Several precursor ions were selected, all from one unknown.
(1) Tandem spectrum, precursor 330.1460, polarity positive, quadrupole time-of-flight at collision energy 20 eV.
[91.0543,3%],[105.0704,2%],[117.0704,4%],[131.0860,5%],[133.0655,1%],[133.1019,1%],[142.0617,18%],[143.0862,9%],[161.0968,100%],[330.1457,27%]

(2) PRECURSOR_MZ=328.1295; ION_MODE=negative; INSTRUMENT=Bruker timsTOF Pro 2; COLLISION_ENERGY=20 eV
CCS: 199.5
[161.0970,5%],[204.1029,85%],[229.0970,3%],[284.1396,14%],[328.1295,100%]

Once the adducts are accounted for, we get 329.1387 from 330.1460 as [M+H]+, 329.1368 from 328.1295 as [M-H]-.
FORMULA: C17H19N3O4
FRAGMENTS: from the [M-H]- precursor, 284.1396 C16H18N3O2-; 204.1029 C12H14NO2-; 161.0970 C11H13O-
SMILES: O=C(O)Cn1ccc(NC(=O)C2(c3ccccc3)CCOCC2)n1
